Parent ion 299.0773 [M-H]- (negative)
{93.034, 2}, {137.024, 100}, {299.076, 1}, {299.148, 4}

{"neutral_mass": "300.0845", "formula": "C13H16O8", "np_class": "Shikimates and Phenylpropanoids > Phenolic acids (C6-C1) > Simple phenolic acids", "groups": "carboxylic acid, alcohol, glycoside, benzene ring", "smiles": "O=C(O)c1ccc(OC2OC(CO)C(O)C(O)C2O)cc1", "name": "4-(beta-D-glucosyloxy)benzoic acid", "reported_from": "Pinus densiflora, Picea abies, Lithospermum erythrorhizon, Cydonia oblonga and 4 more", "instrument": "Orbitrap ID-X", "collision_energy": "NCE 15"}
